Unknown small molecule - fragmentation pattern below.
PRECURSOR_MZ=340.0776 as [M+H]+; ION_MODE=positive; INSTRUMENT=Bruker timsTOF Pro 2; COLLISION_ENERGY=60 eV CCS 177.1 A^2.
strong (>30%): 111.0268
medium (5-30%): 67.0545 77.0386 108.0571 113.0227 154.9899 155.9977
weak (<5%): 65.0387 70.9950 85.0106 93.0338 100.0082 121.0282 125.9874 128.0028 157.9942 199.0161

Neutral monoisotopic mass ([M+H]+): 340.0776 - 1.0073 = 339.0703 Da
94 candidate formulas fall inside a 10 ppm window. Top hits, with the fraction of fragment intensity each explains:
C9H9F4N7O3 +0.1 ppm, 100%
C11H15F2N3O5S +0.8 ppm, 100%
C16H18ClNO3S +2.2 ppm, 100%
C14H17N3O3S2 -2.4 ppm, 100%
Fragment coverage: C16H18ClNO3S equals C9H9F4N7O3. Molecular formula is C16H18ClNO3S (+2.2 ppm, RDBE 8).
Fragment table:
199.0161 C9H8ClO3+, loss of C7H11NS
155.9977 C7H5ClO2+, loss of C9H14NOS
154.9899 C7H4ClO2+, loss of C9H15NOS
128.0028 C6H5ClO+, loss of C10H14NO2S
111.0268 C6H7S+, loss of C10H12ClNO3
77.0386 C6H5+, loss of C10H14ClNO3S; phenyl
Substructures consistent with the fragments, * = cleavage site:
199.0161 *C(=O)c1cc(Cl)c(OC)c(OC)c1
111.0268 *Cc1sccc1C
Correct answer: COc1cc(C(=O)N(C)Cc2sccc2C)cc(Cl)c1OC with formula C16H18ClNO3S
